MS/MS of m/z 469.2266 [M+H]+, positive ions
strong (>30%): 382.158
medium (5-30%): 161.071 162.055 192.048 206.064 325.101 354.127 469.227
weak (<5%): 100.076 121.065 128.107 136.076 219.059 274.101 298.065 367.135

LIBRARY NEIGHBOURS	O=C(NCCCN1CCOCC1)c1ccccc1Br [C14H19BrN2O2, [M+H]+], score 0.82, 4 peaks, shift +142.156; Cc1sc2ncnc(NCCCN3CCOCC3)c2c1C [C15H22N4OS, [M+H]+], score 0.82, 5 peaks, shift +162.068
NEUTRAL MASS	468.2195
FORMULA	C25H32N4O3S
GROUPS	methoxy; tertiary amine; benzene ring; morpholine; thiophene; pyrimidine
SMILES	COc1ccc(-n2c(NCCCN3CCOCC3)nc3sc4c(c3c2=O)CCCCC4)cc1
INSTRUMENT	Orbitrap ID-X, MSn scans merged into one pseudo-MS2
COLLISION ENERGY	merged NCE 20/30/40/60
